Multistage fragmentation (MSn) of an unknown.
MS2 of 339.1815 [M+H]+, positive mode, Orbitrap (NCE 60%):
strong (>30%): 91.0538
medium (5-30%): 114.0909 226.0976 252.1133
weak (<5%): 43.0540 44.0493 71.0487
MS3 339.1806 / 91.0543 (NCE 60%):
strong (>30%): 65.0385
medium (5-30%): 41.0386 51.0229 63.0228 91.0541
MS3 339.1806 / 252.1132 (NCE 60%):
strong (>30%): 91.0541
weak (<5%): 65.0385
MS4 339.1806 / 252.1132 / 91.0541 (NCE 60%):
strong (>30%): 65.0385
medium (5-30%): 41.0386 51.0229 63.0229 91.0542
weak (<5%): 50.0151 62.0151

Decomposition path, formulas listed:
C19H23N4O2+, minus C12H16N4O2 gives C7H7+
C19H23N4O2+, minus C4H9NO gives C15H14N3O+, minus C8H7N3O gives C7H7+
Question: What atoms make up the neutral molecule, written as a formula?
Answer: C19H22N4O2
Question: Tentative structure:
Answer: CCCC(=O)NCCn1c(=O)n(Cc2ccccc2)c2cccnc21
Question: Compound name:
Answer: N-(2-{1-BENZYL-2-OXO-1H,2H,3H-IMIDAZO[4,5-B]PYRIDIN-3-YL}ETHYL)BUTANAMIDE
